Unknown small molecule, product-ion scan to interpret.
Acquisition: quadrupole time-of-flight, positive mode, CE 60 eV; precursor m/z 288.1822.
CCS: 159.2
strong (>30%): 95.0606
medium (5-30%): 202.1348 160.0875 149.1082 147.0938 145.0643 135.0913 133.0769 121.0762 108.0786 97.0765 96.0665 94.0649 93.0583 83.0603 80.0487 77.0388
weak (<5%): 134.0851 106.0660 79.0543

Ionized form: [M+H]+. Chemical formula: C15H21N5O. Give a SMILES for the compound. Cc1cc(C2CCCN(C(=O)CCn3ccnc3)C2)n[nH]1. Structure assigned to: 3-(1H-imidazol-1-yl)-1-[3-(5-methyl-1H-pyrazol-3-yl)piperidin-1-yl]propan-1-one.
